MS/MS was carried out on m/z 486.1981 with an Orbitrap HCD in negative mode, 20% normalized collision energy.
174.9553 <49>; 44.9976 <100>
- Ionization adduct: [M+HCOO]-
- Possible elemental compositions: C23H28FN5OS (+0.1 ppm), C17H30ClF6N3O (+3.9 ppm), C16H30F6N3O2P (+4.3 ppm); 67 CHNOPSFCl formulas within 5 ppm
- What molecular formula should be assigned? C23H28FN5OS
- Identify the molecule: N-[3-(DIMETHYLAMINO)PROPYL]-1-[5-(2-FLUOROPHENYL)-[1,3]THIAZOLO[5,4-B]PYRIDIN-2-YL]PIPERIDINE-4-CARBOXAMIDE
- Structure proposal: CN(C)CCCNC(=O)C1CCN(c2nc3ccc(-c4ccccc4F)nc3s2)CC1
